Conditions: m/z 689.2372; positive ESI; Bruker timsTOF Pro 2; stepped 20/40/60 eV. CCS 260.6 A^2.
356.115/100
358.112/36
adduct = [2M+Na]+
formula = C17H20ClN3O2
